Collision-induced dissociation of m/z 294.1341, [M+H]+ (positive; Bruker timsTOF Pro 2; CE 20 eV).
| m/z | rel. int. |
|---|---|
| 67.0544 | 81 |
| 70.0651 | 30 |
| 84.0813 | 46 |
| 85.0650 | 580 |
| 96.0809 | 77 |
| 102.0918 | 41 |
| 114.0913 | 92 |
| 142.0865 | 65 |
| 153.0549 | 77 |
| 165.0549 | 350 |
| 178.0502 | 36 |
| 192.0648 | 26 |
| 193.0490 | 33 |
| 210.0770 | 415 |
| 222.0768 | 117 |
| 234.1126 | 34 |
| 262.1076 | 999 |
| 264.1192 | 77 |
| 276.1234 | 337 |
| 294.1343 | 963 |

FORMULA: C15H19NO5
SMILES: COC(=O)c1ccc(OCC(=O)NCC2CCCO2)cc1
